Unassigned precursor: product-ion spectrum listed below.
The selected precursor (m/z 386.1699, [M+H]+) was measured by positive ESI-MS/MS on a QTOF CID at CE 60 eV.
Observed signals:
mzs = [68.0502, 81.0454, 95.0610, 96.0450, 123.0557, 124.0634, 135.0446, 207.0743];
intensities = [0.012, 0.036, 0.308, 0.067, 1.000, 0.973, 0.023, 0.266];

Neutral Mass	385.1613
Precursor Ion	C18H23F3N3O3+
Fragments	207.0743 C8H10F3N2O+, 124.0634 C6H8N2O+, 123.0557 C6H7N2O+
Diagnostic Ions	135.0446 = methylenedioxybenzyl or methoxybenzoyl
Formula	C18H22F3N3O3
Rdbe	8
Groups	tertiary amine; benzene ring; pyrazole; trifluoromethyl
Smiles	CCN(Cc1ccc2c(c1)OCO2)Cc1c(C)nn(C)c1OCC(F)(F)F
